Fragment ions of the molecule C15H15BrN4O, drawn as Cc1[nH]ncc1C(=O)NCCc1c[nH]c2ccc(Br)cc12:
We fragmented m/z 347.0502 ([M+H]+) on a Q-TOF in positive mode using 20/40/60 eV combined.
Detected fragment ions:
109.040:100 117.058:2 142.065:3 143.073:27 221.991:25 239.018:5 347.050:6
CCS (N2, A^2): 170.8
